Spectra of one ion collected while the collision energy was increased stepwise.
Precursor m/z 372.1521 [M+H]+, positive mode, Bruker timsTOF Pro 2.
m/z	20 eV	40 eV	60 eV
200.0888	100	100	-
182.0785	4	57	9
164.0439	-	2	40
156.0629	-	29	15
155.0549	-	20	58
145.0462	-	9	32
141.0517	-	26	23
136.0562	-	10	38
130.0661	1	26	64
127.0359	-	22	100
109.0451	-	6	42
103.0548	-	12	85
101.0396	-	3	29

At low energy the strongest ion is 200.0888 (C10H12F2NO+), but at high energy 127.0359 (C7H5F2+) outgrows it.
{"fragments": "200.0888 C10H12F2NO+; 182.0785 C10H10F2N+; 156.0629 C8H8F2N+; 155.0549 C8H7F2N+; 145.0462 C7H7F2O+; 141.0517 C8H7F2+; 136.0562 C8H7FN+; 127.0359 C7H5F2+", "formula": "C20H19F2N3O2", "smiles": "CC(NC(=O)N1CCOC(c2ccc(F)c(F)c2)C1)c1cccc(C#N)c1"}
